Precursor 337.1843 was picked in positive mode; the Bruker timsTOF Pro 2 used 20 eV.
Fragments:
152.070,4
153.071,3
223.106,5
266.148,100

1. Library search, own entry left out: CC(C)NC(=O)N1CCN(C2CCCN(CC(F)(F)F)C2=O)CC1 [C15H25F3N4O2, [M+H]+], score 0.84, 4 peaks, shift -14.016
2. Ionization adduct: [M+H]+
3. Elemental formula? C14H23F3N4O2
4. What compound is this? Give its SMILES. CCNC(=O)N1CCN(C2CCCN(CC(F)(F)F)C2=O)CC1
